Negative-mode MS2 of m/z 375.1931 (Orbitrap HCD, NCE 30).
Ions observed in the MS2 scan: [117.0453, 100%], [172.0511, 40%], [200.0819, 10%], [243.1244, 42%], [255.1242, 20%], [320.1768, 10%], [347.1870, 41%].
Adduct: [M-H]-
Formula: C21H24N6O
Smiles: O=C(NCC1CCN(CCc2ccccc2)C1)c1ccc(-n2cnnn2)cc1
